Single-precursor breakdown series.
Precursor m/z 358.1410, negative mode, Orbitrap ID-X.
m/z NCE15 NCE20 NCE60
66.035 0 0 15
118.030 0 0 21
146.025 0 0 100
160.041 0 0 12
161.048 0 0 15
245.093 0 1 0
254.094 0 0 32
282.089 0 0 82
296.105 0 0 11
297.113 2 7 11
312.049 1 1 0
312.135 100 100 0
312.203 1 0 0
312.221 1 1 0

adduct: [M+HCOO]-
formula: C17H19N3O3
name: 5,6-dimethoxy-N-[2-(1H-pyrrol-1-yl)ethyl]-1H-indole-2-carboxamide
smiles: COc1cc2cc(C(=O)NCCn3cccc3)[nH]c2cc1OC
